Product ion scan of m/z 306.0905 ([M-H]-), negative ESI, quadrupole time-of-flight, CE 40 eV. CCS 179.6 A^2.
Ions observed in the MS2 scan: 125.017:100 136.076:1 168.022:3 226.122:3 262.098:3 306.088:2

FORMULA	C16H18ClNO3
SMILES	Cc1cc(Cl)ccc1C(=O)N1CCC2(CC1)CC2C(=O)O
